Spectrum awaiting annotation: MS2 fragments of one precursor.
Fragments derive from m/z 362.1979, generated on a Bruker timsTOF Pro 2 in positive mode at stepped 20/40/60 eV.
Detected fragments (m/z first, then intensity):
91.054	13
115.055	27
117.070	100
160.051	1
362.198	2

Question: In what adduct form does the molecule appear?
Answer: [M+H]+
Question: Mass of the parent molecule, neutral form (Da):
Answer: 361.1903
Question: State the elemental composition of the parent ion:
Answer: C21H24N5O+
Question: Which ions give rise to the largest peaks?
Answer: 117.070 C9H9+; 115.055 C9H7+; 91.054 C7H7+
Question: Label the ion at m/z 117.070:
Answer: C9H9+
Question: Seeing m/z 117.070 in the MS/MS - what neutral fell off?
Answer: C12H15N5O
Question: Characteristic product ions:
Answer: 91.054 = benzyl/tropylium
Question: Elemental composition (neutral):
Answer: C21H23N5O
Question: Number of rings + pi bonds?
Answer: 13
Question: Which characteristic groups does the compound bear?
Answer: amide; tertiary amine; benzene ring; pyridine; piperazine; pyrazole
Question: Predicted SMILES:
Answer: Cc1[nH]nc2ncc(C(=O)N3CCN(CC=Cc4ccccc4)CC3)cc12
